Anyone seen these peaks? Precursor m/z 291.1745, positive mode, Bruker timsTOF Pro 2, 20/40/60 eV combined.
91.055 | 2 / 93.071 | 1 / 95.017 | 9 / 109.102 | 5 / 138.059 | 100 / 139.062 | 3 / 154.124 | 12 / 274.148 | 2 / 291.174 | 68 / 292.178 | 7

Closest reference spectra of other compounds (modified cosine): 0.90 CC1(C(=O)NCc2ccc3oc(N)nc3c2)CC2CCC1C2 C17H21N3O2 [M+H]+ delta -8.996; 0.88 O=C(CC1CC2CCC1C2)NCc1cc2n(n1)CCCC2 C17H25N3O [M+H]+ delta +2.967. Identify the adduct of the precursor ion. [M+H]+. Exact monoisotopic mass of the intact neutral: 290.1664. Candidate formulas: C21H22O (+0.5 ppm), C13H26N2O3S (+2.8 ppm), C18H23FO2 (-3.4 ppm), C16H22F4 (+5.0 ppm), C14H19FN6 (+5.9 ppm); 13 CHNOPSFCl formulas within 10 ppm. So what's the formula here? C13H26N2O3S. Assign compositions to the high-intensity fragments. 154.124 C9H16NO+, 138.059 C4H12NO2S+, 109.102 C8H13+, 95.017 C2H7O2S+. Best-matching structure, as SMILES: CN(CCS(C)(=O)=O)C(=O)C1CCCCCCC1N.
